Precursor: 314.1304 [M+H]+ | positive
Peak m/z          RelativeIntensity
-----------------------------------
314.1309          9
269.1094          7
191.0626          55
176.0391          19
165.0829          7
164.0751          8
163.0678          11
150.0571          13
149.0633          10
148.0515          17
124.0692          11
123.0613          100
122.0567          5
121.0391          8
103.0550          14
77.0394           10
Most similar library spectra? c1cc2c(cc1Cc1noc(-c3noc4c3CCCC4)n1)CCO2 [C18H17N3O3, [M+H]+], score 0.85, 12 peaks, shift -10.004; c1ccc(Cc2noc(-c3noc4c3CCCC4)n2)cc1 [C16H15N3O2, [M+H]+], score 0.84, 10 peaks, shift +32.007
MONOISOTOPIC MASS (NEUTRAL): 313.1227
Assigned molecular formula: C17H16FN3O2
Give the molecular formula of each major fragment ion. 191.0626 C10H8FN2O+; 176.0391 C9H5FN2O+; 165.0829 C9H10FN2+; 164.0751 C9H9FN2+; 163.0678 C9H8FN2+; 124.0692 C8H9F+; 123.0613 C8H8F+
Canonical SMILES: Cc1cc(F)ccc1Cc1noc(-c2noc3c2CCCC3)n1
Putative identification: 3-{3-[(4-fluoro-2-methylphenyl)methyl]-1,2,4-oxadiazol-5-yl}-4,5,6,7-tetrahydro-1,2-benzoxazole
MS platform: Bruker timsTOF Pro 2
Collision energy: stepped 20/40/60 eV
Collision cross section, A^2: 174.1
